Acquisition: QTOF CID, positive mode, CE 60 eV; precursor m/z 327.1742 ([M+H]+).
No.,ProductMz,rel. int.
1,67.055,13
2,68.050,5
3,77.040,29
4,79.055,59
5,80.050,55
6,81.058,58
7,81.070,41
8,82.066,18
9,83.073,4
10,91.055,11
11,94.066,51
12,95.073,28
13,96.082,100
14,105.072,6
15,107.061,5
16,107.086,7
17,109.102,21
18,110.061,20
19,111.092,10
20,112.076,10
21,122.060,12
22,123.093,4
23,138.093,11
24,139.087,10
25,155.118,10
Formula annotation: C16H26N2O3S. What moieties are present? sulfonamide. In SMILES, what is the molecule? Cc1noc(C)c1CC(C)NS(=O)(=O)CC1CC2CCC1C2.
